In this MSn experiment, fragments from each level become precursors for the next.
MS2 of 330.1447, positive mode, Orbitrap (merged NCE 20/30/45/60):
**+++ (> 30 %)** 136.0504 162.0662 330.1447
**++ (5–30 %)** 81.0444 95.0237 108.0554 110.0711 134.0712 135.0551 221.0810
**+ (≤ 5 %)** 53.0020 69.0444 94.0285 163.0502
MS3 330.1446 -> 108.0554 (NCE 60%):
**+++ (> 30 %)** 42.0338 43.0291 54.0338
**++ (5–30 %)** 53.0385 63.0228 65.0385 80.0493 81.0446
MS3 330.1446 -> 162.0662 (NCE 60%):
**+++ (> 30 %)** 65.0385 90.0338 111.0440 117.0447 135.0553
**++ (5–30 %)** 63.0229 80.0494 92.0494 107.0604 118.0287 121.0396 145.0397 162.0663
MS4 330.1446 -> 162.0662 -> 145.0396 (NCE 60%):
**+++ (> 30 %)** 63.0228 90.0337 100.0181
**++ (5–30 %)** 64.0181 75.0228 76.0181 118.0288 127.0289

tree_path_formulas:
C17H20N3O4+ -(C12H14O4)-> C5H6N3+
C17H20N3O4+ -(C9H12O3)-> C8H8N3O+ -(H3N)-> C8H5N2O+
Adduct	[M+H]+
Formula	C17H19N3O4
Smiles	O(C)c1c(OC)cc(C2CC(=O)c3cnc(N)nc3C2)cc1OC
Name	2-amino-7-(3,4,5-trimethoxyphenyl)-7,8-dihydroquinazolin-5(6H)-one
